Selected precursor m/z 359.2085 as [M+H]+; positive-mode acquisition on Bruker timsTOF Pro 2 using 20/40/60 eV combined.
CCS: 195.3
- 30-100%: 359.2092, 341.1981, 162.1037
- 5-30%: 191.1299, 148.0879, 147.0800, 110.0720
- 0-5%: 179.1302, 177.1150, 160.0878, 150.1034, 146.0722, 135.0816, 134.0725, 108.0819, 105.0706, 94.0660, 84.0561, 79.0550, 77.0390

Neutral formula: C19H26N4O3
Structure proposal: CCc1ccc(OCC(=O)NCC2CC(c3nncn3C)CC2O)cc1
